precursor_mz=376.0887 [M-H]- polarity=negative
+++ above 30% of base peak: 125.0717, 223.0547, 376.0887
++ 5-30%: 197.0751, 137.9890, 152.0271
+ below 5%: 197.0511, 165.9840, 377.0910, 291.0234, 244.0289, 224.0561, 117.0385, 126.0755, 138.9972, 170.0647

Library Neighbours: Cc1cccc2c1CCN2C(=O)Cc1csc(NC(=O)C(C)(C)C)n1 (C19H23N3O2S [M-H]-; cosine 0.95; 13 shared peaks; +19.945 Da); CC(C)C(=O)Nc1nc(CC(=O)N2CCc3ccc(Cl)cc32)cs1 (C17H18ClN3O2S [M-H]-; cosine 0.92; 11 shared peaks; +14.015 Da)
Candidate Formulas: C18H20ClN3O2S (-1.3 ppm), C22H17FNO2P (-5.6 ppm), C19H12FN5O3 (+9.4 ppm); 129 CHNOPSFCl formulas within 10 ppm
Formula: C18H20ClN3O2S
Fragments: 223.0547 C10H11N2O2S-, 197.0751 C9H13N2OS-, 152.0271 C8H7ClN-
Groups: amide, benzene ring, thiazole, aryl chloride
Smiles: CC(C)(C)C(=O)Nc1nc(CC(=O)N2CCc3c(Cl)cccc32)cs1
Instrument: Bruker timsTOF Pro 2
Collision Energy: 40 eV
Ccs: 195.3
